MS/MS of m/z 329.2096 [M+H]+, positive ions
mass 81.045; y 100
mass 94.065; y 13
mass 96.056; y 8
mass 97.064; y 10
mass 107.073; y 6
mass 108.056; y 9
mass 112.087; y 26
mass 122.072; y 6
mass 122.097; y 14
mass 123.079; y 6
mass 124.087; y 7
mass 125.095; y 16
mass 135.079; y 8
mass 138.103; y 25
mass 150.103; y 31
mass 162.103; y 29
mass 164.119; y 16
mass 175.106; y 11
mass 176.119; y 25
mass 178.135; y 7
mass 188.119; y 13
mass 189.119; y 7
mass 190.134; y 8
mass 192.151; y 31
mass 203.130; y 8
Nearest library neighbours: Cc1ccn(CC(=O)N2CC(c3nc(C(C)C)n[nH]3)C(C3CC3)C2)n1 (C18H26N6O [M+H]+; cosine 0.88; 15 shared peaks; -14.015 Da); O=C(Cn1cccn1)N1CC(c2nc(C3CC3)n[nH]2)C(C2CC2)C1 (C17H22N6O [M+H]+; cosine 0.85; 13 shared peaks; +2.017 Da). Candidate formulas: C11H26F2N6O3 (-3.4 ppm), C17H24N6O (+3.5 ppm), C12H30FN4O3P (-5.0 ppm); 23 CHNOPSFCl formulas within 10 ppm. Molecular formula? C17H24N6O. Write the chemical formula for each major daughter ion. 192.151 C11H18N3+; 162.103 C9H12N3+; 150.103 C8H12N3+; 112.087 C5H10N3+; 81.045 C4H5N2+. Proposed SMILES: C1(C2CC2)CN(C(=O)Cn2cccn2)CC1c1nc(C(C)C)n[nH]1. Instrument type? Bruker timsTOF Pro 2. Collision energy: 60 eV.
